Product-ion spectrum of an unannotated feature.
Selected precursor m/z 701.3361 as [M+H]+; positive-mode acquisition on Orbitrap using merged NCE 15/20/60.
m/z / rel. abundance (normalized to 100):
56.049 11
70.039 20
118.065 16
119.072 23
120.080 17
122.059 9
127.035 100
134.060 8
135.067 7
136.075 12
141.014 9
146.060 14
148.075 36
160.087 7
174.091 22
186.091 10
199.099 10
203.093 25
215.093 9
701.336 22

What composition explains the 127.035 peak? C7H5F2+
What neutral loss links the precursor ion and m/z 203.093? C27H32F2N4O3
State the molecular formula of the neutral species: C37H42F2N8O4
Which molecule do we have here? Posaconazole
Which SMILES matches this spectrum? CCC(C(C)O)n1ncn(-c2ccc(N3CCN(c4ccc(OCC5COC(Cn6cncn6)(c6ccc(F)cc6F)C5)cc4)CC3)cc2)c1=O
